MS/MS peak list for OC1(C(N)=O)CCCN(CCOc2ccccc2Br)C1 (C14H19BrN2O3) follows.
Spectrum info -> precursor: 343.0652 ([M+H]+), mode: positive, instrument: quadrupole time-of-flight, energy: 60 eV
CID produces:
mz	80.051	82.066	83.074	91.055	96.082	98.061	98.097	108.082	110.061	110.098	120.058	126.093
RelativeIntensity	0.59	1.00	0.31	0.53	0.42	0.41	0.30	0.51	0.52	0.59	0.66	0.78
Collision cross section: 167.2
